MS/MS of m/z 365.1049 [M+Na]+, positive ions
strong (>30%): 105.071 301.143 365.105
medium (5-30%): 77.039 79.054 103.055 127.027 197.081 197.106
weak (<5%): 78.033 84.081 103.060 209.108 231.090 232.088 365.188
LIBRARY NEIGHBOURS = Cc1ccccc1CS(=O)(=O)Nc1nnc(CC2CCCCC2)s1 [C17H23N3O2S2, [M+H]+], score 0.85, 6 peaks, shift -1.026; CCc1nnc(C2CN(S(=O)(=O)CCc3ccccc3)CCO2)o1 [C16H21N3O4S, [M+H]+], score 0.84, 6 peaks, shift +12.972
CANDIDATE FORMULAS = C15H12F2N8 (+1.1 ppm), C17H18N4O2S (+1.8 ppm), C12H18F4N4OS (+5.7 ppm); 78 CHNOPSFCl formulas within 10 ppm
FORMULA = C17H18N4O2S
PRECURSOR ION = C17H18N4NaO2S+
SMILES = CCn1c(-c2ccccn2)nnc1S(=O)(=O)Cc1ccc(C)cc1
INSTRUMENT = Bruker timsTOF Pro 2
COLLISION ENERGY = stepped 20/40/60 eV
CCS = 183.5
